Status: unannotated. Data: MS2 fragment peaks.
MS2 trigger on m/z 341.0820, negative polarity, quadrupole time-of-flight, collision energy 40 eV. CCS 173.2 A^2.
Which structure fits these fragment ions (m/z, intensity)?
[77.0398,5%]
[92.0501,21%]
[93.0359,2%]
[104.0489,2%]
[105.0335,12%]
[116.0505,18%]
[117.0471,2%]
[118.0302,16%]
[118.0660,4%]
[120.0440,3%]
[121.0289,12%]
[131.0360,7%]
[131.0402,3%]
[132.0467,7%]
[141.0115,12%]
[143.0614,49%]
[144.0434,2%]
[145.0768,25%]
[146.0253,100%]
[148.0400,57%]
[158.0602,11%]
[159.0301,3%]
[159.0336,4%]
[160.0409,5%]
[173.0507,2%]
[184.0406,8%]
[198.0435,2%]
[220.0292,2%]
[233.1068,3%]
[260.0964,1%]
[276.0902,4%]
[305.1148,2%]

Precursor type [M-H]-; M(neutral) = 341.0820 + 1.0073 = 342.0893 Da.
Elemental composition C17H15ClN4O2 (+2.7 ppm, RDBE 12), picked from 103 formulas within 10 ppm.
So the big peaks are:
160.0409 C9H6NO2-, loss of C8H8ClN3
148.0400 C8H6NO2-, loss of C9H8ClN3
146.0253 C8H4NO2-, loss of C9H10ClN3
143.0614 C9H7N2-, loss of C8H7ClN2O2
141.0115 C7H6ClO-, loss of C10H8N4O
132.0467 C8H6NO-, loss of C9H8ClN3O
118.0302 C7H4NO-, loss of C10H10ClN3O
116.0505 C8H6N-, loss of C9H8ClN3O2
105.0335 C7H5O-, loss of C10H9ClN4O
Substructure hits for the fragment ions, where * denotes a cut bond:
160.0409 *CNC(=O)Cc1ccc(O)cc1*
148.0400 *NC(=O)Cc1ccc(O)cc1*
146.0253 *NC(=O)Cc1ccc(O)cc1*
141.0115 *Cc1ccc(O)cc1Cl
Best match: 2-(2-chloro-4-hydroxyphenyl)-N-[(1-phenyl-1H-1,2,3-triazol-4-yl)methyl]acetamide (C17H15ClN4O2), SMILES O=C(Cc1ccc(O)cc1Cl)NCc1cn(-c2ccccc2)nn1
